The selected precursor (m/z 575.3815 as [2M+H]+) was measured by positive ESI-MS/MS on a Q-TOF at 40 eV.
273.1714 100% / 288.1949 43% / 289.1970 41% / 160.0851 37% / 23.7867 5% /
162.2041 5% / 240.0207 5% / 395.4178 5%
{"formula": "C18H25NO2", "precursor_ion": "C36H51N2O4+", "smiles": "C1CN(C(=O)C2(Cc3ccccc3)CC2)CCCC1CO"}
